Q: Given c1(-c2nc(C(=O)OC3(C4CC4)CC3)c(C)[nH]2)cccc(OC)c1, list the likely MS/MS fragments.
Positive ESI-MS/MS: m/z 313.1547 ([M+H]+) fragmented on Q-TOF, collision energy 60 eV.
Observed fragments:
mass 77.0387 | ab 584 | ion C6H5+; mass 79.0543 | ab 260 | ion C6H7+; mass 117.0577 | ab 333; mass 119.0496 | ab 262; mass 133.0652 | ab 277; mass 134.0606 | ab 652; mass 144.0689 | ab 430 | ion C9H8N2+; mass 146.0606 | ab 318; mass 160.0765 | ab 999; mass 172.0635 | ab 323 | ion C10H8N2O+; mass 174.0555 | ab 491 | ion C10H8NO2+; mass 200.0590 | ab 267 | ion C11H8N2O2+
